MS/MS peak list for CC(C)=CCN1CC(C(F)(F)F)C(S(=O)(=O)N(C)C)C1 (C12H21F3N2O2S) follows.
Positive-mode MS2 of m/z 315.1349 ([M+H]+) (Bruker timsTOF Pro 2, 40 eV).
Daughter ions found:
69.0700 26
91.0355 6
98.0402 14
138.0531 100
202.0154 65
247.0728 7
